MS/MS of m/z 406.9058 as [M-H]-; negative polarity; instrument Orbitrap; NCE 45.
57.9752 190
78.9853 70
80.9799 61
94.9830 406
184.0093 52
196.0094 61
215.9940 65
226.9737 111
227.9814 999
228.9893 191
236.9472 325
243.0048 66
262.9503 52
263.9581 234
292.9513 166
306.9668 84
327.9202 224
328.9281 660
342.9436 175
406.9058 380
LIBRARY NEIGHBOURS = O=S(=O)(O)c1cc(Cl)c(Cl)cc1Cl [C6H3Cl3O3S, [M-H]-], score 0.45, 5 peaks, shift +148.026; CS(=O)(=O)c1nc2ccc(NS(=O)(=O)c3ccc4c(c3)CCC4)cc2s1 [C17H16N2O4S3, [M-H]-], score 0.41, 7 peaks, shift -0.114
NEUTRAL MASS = 407.9134
FORMULA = C12H9ClN2O4S4
RDBE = 9
GROUPS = sulfone; aniline nitrogen; sulfonamide; benzene ring; thiophene; thiazole; aryl chloride
SMILES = CS(=O)(=O)c1nc2ccc(NS(=O)(=O)c3ccc(Cl)s3)cc2s1
NAME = 5-CHLORO-N-(2-METHANESULFONYL-1,3-BENZOTHIAZOL-6-YL)THIOPHENE-2-SULFONAMIDE
